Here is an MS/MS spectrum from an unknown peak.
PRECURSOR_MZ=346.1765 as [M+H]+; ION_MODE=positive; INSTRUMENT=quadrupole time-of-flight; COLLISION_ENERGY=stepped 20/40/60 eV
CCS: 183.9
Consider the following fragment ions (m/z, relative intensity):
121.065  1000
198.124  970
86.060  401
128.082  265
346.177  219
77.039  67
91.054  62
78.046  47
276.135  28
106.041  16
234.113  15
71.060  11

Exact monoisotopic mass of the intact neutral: 345.1689. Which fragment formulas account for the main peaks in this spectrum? 198.124 C9H16N3O2+; 121.065 C8H9O+; 86.060 C4H8NO+. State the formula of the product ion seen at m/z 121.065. C8H9O+. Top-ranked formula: C18H23N3O4. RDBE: 9. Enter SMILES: COc1ccc(CC(=O)N2CCOC(c3noc(C(C)C)n3)C2)cc1. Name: 2-(4-methoxyphenyl)-1-{2-[5-(propan-2-yl)-1,2,4-oxadiazol-3-yl]morpholin-4-yl}ethan-1-one.
